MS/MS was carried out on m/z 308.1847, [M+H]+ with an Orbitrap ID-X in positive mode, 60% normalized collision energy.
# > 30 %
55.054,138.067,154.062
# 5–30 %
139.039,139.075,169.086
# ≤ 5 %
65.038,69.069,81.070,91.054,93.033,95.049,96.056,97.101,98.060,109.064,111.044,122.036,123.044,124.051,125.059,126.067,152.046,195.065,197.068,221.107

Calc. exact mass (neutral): 307.1784
Precursor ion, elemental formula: C17H26NO4+
Can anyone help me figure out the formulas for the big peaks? 154.062 C8H10O3+, 138.067 C8H10O2+, 55.054 C4H7+
Give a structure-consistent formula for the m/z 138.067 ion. C8H10O2+
Which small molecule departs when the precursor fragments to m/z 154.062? C9H16NO
Predicted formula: C17H25NO4
Hydrogen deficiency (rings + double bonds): 6
Substructures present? amide, methoxy, benzene ring
Can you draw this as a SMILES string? COc1cc(C(=O)NC2CCC(C)CC2)cc(OC)c1OC
